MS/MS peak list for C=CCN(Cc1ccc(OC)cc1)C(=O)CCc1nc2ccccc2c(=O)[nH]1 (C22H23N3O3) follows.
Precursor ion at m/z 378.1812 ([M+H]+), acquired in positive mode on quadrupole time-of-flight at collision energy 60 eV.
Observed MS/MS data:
Intense	121.065 [C8H9O+]
Moderate	77.039 [C6H5+] 78.047 [C6H6+] 91.055 [C7H7+] 173.072 [C10H9N2O+]
Faint	106.042
Ion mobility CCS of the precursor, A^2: 196.3
